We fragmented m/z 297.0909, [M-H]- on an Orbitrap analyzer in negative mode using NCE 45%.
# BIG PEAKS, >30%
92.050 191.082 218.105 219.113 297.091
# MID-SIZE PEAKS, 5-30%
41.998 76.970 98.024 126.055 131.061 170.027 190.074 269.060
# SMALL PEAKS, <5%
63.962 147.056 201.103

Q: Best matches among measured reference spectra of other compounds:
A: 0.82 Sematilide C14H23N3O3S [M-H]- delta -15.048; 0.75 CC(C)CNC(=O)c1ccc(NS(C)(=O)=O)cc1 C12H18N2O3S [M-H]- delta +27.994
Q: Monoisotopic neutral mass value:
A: 298.0987
Q: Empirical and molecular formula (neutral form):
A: C13H18N2O4S
Q: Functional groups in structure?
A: amide, alcohol, aniline nitrogen, sulfonamide, benzene ring
Q: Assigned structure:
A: CS(=O)(=O)Nc1ccc(C(=O)NCC2(O)CCC2)cc1
